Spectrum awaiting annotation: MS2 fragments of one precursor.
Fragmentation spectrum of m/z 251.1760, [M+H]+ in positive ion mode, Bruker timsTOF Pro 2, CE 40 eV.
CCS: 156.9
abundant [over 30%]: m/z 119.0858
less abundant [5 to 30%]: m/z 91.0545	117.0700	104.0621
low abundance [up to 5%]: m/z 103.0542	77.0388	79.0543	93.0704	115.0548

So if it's [M+H]+, the molecule itself is 251.1760 - 1.0073 = 250.1687 Da.
Within 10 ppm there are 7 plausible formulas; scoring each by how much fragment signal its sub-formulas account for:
C7H22N8S -0.4 ppm, 0%
C14H22N2O2 +2.4 ppm, 99%
C12H27O3P -4.2 ppm, 0%
C7H19FN8O +8.5 ppm, 80%
Most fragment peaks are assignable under C14H22N2O2, so it is kept (+2.4 ppm, RDBE 5).
Interpretation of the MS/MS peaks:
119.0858 C9H11+, loss of C5H12N2O2
117.0700 C9H9+, loss of C5H14N2O2
104.0621 C8H8+, loss of C6H15N2O2
103.0542 C8H7+, loss of C6H16N2O2
91.0545 C7H7+, loss of C7H16N2O2; benzyl/tropylium
The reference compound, COCCN(CC(N)=O)Cc1cc(C)ccc1C, has the formula C14H22N2O2.
